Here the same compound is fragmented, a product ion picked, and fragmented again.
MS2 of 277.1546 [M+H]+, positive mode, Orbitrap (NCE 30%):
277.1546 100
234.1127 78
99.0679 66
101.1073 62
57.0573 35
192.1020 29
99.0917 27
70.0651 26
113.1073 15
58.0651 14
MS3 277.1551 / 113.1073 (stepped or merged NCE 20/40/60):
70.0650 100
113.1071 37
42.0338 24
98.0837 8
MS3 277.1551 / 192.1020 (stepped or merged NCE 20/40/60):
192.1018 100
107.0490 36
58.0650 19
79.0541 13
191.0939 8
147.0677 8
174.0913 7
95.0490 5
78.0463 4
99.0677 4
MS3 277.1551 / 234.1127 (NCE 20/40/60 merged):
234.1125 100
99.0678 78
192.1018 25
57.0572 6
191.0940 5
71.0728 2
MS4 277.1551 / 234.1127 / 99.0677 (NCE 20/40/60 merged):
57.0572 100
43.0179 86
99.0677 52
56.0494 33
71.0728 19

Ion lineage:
C15H21N2O3+, minus C9H8O3 gives C6H13N2+
C15H21N2O3+, minus C4H7NO gives C11H14NO2+
C15H21N2O3+, minus C2H5N gives C13H16NO3+, minus C8H7O2 gives C5H9NO+
1. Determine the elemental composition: C15H20N2O3
2. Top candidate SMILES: CC(=O)c1ccc(OCC(=O)N2CCN(C)CC2)cc1
